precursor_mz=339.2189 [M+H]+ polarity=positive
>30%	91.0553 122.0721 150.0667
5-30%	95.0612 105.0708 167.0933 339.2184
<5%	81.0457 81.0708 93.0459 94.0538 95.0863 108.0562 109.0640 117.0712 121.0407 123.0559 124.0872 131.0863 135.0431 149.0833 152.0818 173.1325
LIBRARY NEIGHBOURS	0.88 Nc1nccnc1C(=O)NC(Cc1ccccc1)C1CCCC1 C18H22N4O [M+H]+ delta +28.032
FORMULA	C20H26N4O
FRAGMENTS	167.0933 C7H11N4O+, 150.0667 C7H8N3O+, 124.0872 C6H10N3+, 122.0721 C6H8N3+, 105.0708 C8H9+, 95.0863 C7H11+, 91.0553 C7H7+, 81.0457 C4H5N2+
SMILES	CN(CC(=O)NC(c1ccccc1)C1CCCCC1)c1cnccn1
NAME	N-[cyclohexyl(phenyl)methyl]-2-[methyl(pyrazin-2-yl)amino]acetamide
INSTRUMENT	Bruker timsTOF Pro 2
COLLISION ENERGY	40 eV
CCS	185.3
